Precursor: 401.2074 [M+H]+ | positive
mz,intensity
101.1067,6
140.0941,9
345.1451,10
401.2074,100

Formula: C22H28N2O5
Fragments: 345.1451 C18H21N2O5+; 140.0941 C7H12N2O+; 101.1067 C5H13N2+
Groups: amide; tertiary amine; benzene ring; piperazine
Smiles: Cc1cc(=O)oc2c3c(cc(OCC(=O)N4CCN(C)CC4)c12)OC(C)(C)CC3
Name: 4,8,8-trimethyl-5-[2-(4-methyl-1-piperazinyl)-2-oxoethoxy]-9,10-dihydro-2H,8H-pyrano[2,3-f]chromen-2-one
Instrument: Orbitrap ID-X
Collision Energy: 20% (normalized)
